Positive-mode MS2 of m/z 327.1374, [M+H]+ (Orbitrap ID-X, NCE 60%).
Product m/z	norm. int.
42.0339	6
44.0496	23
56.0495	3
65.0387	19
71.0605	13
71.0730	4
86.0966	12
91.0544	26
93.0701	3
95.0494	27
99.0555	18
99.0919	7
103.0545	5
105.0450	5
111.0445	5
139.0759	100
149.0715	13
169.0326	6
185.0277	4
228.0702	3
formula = C15H22N2O4S
fragments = 99.0555 C4H7N2O+, 95.0494 C6H7O+, 91.0544 C7H7+, 65.0387 C5H5+, 44.0496 C2H6N+
smiles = CCOc1cccc(S(=O)(=O)N2CCN(C(C)C)C(=O)C2)c1
